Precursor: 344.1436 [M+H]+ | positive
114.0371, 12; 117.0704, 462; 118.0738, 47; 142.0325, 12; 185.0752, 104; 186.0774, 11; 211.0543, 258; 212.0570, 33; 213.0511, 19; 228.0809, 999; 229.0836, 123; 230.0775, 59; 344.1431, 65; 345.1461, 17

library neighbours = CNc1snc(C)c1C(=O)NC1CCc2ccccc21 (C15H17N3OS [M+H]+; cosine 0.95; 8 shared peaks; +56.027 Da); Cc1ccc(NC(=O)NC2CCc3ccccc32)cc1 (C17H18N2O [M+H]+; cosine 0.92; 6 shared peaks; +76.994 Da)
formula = C18H21N3O2S
fragments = 185.0752 C8H13N2OS+; 117.0704 C9H9+
smiles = Cc1csc(C2CN(C(=O)NC3CCc4ccccc43)CCO2)n1
name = N-(2,3-dihydro-1H-inden-1-yl)-2-(4-methyl-1,3-thiazol-2-yl)morpholine-4-carboxamide
instrument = Bruker timsTOF Pro 2
collision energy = 20 eV
ccs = 179.8
